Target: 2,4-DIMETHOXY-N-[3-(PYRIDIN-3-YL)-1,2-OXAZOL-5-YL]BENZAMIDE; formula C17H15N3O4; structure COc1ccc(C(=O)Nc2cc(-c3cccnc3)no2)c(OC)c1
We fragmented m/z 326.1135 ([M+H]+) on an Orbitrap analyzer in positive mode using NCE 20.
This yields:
165.0542  0.12 "C9H9O3+" / 222.0758  0.11 / 222.1274  0.03 / 326.1132  1.00 "C17H16N3O4+"
